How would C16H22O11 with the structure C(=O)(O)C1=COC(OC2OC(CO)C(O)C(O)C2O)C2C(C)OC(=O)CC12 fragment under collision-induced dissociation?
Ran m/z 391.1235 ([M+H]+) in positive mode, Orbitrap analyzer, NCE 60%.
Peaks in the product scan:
>30%: [95.049 123.044 125.023 151.039]
5-30%: [67.054 69.033 85.028 91.054 97.028 97.065 109.065 123.008 137.060 141.055 165.055]
<5%: [81.033]
